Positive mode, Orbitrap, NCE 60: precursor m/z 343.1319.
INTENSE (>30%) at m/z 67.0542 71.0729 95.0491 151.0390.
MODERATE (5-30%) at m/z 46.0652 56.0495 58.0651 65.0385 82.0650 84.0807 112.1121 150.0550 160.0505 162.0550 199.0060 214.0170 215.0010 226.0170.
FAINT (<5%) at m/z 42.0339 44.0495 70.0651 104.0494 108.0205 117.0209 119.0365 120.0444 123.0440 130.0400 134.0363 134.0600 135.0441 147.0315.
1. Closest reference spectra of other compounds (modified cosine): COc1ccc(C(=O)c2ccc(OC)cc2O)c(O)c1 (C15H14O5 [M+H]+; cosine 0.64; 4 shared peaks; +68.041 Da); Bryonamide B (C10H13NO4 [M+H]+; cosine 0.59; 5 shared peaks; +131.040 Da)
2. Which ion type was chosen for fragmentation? [M+H]+
3. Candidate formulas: C15H22N2O5S (-0.9 ppm), C9H23N6O4PS (+2.1 ppm), C11H16ClFN10 (+4.2 ppm); 36 CHNOPSFCl formulas within 5 ppm
4. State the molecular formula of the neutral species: C15H22N2O5S
5. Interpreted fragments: 151.0390 C8H7O3+; 95.0491 C6H7O+; 67.0542 C5H7+
6. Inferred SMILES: COc1ccc(C(=O)O)c(S(=O)(=O)NCC2CC(N(C)C)C2)c1
